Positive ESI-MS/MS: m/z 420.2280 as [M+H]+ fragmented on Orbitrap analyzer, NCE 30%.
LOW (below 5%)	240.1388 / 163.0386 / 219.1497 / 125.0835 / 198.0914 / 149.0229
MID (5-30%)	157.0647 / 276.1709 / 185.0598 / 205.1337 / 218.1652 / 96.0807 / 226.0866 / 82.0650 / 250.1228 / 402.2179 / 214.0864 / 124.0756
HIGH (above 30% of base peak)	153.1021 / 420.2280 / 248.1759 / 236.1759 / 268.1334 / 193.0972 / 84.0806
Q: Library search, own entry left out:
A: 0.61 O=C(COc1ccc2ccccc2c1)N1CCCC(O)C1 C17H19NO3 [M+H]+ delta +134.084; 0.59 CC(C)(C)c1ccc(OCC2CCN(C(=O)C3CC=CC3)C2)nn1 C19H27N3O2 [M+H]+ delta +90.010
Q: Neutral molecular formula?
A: C25H29N3O3
Q: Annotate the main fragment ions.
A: 248.1759 C14H22N3O+; 236.1759 C13H22N3O+; 153.1021 C8H13N2O+
Q: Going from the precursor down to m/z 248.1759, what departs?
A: C11H8O2
Q: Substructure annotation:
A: amide; benzene ring; piperidine
Q: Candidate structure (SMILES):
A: CC(C)(C)c1ccc(=O)n(C2CCN(C(=O)COc3ccc4ccccc4c3)CC2)n1
